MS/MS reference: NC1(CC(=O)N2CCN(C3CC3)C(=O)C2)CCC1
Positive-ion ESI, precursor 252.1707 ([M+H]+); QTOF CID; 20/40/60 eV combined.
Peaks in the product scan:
30-100%: 70.065,113.108,139.087,235.145,252.171
5-30%: 84.081,95.049,111.093,112.077,141.103,150.092,155.119,183.113,207.149
0-5%: 178.124
